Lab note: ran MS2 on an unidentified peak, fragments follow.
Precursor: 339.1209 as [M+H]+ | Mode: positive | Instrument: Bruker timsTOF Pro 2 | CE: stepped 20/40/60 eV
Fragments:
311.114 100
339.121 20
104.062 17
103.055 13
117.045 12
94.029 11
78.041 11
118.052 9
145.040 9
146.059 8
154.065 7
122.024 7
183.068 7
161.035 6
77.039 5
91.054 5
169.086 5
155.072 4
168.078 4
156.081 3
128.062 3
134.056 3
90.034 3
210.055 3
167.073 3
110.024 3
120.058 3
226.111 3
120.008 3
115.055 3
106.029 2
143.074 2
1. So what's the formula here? C16H14N6O3
2. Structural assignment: O=C(NCCc1cccc([N+](=O)[O-])c1)c1cncc(-n2ccnn2)c1
